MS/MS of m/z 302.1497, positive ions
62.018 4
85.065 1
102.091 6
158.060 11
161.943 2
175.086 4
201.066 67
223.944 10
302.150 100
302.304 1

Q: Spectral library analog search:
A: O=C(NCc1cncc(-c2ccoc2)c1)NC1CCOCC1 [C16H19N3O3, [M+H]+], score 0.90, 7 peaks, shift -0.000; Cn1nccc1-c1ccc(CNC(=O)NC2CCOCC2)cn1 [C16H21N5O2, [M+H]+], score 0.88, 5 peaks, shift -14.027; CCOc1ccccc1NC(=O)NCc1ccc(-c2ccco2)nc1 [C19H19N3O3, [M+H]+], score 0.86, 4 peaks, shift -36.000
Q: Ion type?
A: [M+H]+
Q: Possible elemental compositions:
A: C16H19N3O3 (-0.7 ppm), C8H21ClFN7O2 (-1.7 ppm), C12H23F3NO2P (+1.9 ppm); 15 CHNOPSFCl formulas within 5 ppm
Q: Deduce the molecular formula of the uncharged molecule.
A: C16H19N3O3
Q: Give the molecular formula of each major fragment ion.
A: 201.066 C11H9N2O2+; 175.086 C10H11N2O+; 158.060 C10H8NO+; 102.091 C5H12NO+
Q: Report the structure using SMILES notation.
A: O=C(NCc1cccnc1-c1ccco1)NC1CCOCC1
Q: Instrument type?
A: Orbitrap ID-X
Q: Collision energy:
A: 20% (normalized)
